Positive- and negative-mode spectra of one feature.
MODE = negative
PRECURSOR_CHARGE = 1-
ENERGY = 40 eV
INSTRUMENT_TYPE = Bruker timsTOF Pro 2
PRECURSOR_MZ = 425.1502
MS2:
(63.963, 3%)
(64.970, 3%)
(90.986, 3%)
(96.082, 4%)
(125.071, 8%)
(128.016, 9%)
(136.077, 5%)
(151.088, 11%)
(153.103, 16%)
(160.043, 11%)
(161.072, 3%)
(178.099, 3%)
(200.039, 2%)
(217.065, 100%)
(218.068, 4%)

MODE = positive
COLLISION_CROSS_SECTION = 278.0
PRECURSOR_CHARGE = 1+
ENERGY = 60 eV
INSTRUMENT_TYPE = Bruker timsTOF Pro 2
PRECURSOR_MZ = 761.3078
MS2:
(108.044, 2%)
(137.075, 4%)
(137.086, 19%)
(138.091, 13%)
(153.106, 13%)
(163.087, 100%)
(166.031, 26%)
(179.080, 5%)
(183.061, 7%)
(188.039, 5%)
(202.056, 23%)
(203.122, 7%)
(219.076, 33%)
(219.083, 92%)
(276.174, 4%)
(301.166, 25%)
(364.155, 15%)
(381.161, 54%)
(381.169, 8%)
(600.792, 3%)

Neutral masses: 380.1520 from 425.1502 as [M+HCOO]-; 380.1503 from 761.3078 as [2M+H]+.
{"formula": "C17H24N4O4S", "fragments": "from the [2M+H]+ precursor, 301.166 C16H21N4O2+; 163.087 C9H11N2O+; 138.091 C8H12NO+", "smiles": "CCc1cnccc1CNC(=O)N1CC2(C1)C(C(=O)NC)CCS2(=O)=O"}
